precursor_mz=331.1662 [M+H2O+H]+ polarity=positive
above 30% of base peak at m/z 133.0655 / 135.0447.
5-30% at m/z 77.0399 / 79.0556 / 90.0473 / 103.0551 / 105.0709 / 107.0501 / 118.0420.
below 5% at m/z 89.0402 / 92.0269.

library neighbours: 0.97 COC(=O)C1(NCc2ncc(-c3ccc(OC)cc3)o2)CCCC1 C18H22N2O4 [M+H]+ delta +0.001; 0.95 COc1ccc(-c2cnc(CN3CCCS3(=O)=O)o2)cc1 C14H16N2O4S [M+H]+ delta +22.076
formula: C18H20N2O3
diagnostic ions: 77.0399 = phenyl
smiles: COc1ccccc1C1CC1C(=O)Nc1cn(C)c(=O)cc1C
name: N-(1,4-dimethyl-6-oxo-1,6-dihydropyridin-3-yl)-2-(2-methoxyphenyl)cyclopropane-1-carboxamide
instrument: Bruker timsTOF Pro 2
collision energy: 60 eV
ccs: 184.2
